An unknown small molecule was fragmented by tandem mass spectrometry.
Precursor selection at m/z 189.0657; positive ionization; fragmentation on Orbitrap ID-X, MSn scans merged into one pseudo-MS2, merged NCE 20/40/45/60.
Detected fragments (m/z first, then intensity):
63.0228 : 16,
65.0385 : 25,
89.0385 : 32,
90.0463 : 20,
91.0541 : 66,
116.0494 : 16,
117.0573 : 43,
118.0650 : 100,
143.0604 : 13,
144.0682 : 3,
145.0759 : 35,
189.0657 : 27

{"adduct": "[M+H]+", "neutral_mass": "188.0586", "precursor_ion": "C10H9N2O2+", "fragments": "145.0759 C9H9N2+, 144.0682 C9H8N2+, 143.0604 C9H7N2+, 89.0385 C7H5+", "neutral_losses": "CO2 (carbon dioxide) to 145.0759, CH2O2 (formic acid (or H2O + CO)) to 143.0604", "formula": "C10H8N2O2", "name": "4-(1H-Imidazol-4-yl)benzoic Acid", "smiles": "O=C(O)c1ccc(-c2cnc[nH]2)cc1"}
